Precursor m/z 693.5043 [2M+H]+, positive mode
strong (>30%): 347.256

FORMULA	C18H30N6O
INSTRUMENT	Bruker timsTOF Pro 2
COLLISION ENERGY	20 eV
CCS	258.4
